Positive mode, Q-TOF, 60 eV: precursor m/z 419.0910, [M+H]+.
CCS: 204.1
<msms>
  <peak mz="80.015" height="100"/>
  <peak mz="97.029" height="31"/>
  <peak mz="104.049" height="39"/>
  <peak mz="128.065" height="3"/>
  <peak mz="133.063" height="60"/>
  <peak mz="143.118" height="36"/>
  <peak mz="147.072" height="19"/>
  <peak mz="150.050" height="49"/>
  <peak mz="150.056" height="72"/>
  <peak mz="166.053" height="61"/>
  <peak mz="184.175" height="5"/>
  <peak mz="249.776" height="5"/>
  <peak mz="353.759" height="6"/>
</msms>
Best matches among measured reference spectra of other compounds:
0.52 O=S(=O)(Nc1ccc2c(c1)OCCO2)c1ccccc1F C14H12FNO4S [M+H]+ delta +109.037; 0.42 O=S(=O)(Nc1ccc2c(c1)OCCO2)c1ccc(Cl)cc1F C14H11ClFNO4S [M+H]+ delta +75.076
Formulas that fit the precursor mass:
C19H18N2O7S (+0.6 ppm), C11H19N10O2PS2 (-8.2 ppm), C18H10F4N6O2 (+8.6 ppm), C12H10F4N10O3 (-8.7 ppm); 273 CHNOPSFCl formulas within 10 ppm
Composition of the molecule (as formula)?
C19H18N2O7S
Can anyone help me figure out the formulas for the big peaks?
150.056 C8H8NO2+, 104.049 C7H6N+, 97.029 C5H5O2+
Output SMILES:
O=C(O)C1CC(=O)N(c2ccc(S(=O)(=O)Nc3ccc4c(c3)OCCO4)cc2)C1
Substance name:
1-{4-[(2,3-dihydro-1,4-benzodioxin-6-yl)sulfamoyl]phenyl}-5-oxopyrrolidine-3-carboxylic acid
